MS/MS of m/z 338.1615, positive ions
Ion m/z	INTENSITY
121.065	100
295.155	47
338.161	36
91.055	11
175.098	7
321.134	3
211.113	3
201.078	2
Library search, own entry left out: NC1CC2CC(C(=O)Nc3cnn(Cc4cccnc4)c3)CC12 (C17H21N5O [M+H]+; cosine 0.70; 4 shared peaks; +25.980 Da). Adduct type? [M+H]+. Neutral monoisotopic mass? 337.1539. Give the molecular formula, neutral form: C18H19N5O2. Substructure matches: methoxy, urea, benzene ring. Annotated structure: COc1cccc(CNC(=O)Nc2ncn(Cc3ccccc3)n2)c1. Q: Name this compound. 3-(1-benzyl-1H-1,2,4-triazol-3-yl)-1-[(3-methoxyphenyl)methyl]urea. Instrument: Bruker timsTOF Pro 2. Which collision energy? 20 eV. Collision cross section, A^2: 187.7.
